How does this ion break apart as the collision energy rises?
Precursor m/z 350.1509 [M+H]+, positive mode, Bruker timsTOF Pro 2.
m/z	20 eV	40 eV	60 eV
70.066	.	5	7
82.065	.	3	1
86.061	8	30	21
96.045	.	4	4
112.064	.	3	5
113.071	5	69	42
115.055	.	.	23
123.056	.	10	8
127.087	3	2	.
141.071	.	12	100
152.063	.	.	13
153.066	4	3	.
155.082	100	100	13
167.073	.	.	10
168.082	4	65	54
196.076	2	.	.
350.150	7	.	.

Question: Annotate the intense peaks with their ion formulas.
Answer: 168.082 C12H10N+; 155.082 C7H11N2O2+; 152.063 C12H8+; 113.071 C5H9N2O+
Question: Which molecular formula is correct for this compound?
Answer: C20H19N3O3
Question: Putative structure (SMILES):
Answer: Cc1noc(C)c1N(C)C(=O)C(=O)Nc1ccc(-c2ccccc2)cc1
